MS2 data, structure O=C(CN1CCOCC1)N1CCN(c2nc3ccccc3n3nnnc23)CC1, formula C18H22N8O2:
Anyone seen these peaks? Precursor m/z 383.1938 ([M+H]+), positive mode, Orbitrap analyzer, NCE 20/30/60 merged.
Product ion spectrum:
56.049 8
70.065 10
72.080 4
100.075 100
171.113 5
383.194 5
